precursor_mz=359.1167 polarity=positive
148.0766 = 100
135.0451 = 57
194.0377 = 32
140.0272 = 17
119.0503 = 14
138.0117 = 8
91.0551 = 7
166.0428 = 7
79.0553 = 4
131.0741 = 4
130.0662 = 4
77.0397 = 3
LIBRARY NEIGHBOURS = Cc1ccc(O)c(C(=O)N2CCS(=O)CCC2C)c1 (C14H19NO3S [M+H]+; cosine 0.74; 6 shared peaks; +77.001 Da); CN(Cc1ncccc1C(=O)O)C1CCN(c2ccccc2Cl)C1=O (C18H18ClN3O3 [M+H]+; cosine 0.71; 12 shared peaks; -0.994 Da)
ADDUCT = [M+H]+
CANDIDATE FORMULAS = C19H19ClN2O3 (+2.8 ppm), C14H16F6N2O2 (-6.1 ppm), C20H14N4O3 (+7.9 ppm), C12H15F5N4O3 (+8.4 ppm); 105 CHNOPSFCl formulas within 10 ppm
FORMULA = C19H19ClN2O3
FRAGMENTS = 194.0377 C10H9ClNO+, 166.0428 C9H9ClN+, 148.0766 C9H10NO+, 140.0272 C7H7ClN+, 138.0117 C7H5ClN+, 135.0451 C8H7O2+, 119.0503 C8H7O+, 91.0551 C7H7+
DIAGNOSTIC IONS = 91.0551 = benzyl/tropylium, 77.0397 = phenyl
SMILES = CN(Cc1ccccc1C(=O)O)C1CCN(c2ccccc2Cl)C1=O
NAME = 2-({[1-(2-chlorophenyl)-2-oxopyrrolidin-3-yl](methyl)amino}methyl)benzoic acid
INSTRUMENT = Bruker timsTOF Pro 2
COLLISION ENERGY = 40 eV
CCS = 180.4
